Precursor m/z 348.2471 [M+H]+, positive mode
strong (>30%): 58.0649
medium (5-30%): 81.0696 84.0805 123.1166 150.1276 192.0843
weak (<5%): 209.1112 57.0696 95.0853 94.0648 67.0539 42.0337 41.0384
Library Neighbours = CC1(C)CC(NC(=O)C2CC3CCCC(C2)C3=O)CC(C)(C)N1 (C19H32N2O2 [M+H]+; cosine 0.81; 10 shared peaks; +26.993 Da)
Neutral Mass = 347.2395
Candidate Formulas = C20H33N3S (+0.9 ppm), C17H34FN3OS (-2.4 ppm), C17H31F2N3O2 (+4.0 ppm); 7 CHNOPSFCl formulas within 5 ppm
Formula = C20H33N3S
Precursor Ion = C20H34N3S+
Name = N-(4-butylphenyl)-N'-(2,2,6,6-tetramethyl-4-piperidinyl)thiourea
Smiles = N1C(C)(C)CC(NC(=S)Nc2ccc(CCCC)cc2)CC1(C)C
Instrument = Orbitrap ID-X
Collision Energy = NCE 60
